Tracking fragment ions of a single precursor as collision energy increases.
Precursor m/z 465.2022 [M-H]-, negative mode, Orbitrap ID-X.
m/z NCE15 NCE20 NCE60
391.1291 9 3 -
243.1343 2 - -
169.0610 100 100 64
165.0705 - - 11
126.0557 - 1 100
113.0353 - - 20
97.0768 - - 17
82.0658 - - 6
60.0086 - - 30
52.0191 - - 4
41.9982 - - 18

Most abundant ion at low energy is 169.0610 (C7H9N2O3-); at high energy it is 126.0557 (C6H8NO2-).
1. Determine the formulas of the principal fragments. 169.0610 C7H9N2O3-, 165.0705 C13H9-, 126.0557 C6H8NO2-, 97.0768 C5H9N2-, 60.0086 CH2NO2-, 41.9982 CNO-
2. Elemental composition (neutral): C26H30N2O6
3. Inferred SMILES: CC(C)(C)OC(=O)NC1(C(=O)O)CCN(C(=O)OCC2c3ccccc3-c3ccccc32)CC1
